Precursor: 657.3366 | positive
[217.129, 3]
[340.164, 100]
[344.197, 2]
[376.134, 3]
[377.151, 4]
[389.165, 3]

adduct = [2M+Na]+
formula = C17H23N3O3
precursor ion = C34H46N6NaO6+
instrument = Bruker timsTOF Pro 2
collision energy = stepped 20/40/60 eV
ccs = 251.3
